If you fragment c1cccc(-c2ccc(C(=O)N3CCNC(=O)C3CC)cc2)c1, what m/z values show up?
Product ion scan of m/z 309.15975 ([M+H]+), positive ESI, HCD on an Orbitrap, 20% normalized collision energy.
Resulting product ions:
<peaks>
Masse 137.05962, Int. 56
Masse 165.09096, Int. 162
Masse 181.06470, Int. 173 [C13H9O+]
Masse 224.10686, Int. 999 [C15H14NO+]
Masse 281.16473, Int. 486 [C18H21N2O+]
Masse 309.15964, Int. 163 [C19H21N2O2+]
</peaks>
